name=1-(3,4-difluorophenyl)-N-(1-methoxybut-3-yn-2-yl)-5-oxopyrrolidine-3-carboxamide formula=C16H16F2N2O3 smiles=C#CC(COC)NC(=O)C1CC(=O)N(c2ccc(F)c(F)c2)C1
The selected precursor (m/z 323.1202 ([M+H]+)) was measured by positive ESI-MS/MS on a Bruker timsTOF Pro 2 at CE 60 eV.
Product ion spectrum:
- 142.0469 (100) C7H6F2N+
- 114.0281 (66) C6H4F2+
- 113.0201 (29) C6H3F2+
- 115.0356 (26) C6H5F2+
- 140.0312 (20) C7H4F2N+
- 95.0296 (18) C6H4F+
- 153.0392 (9) C8H5F2N+
- 122.0404 (6) C7H5FN+
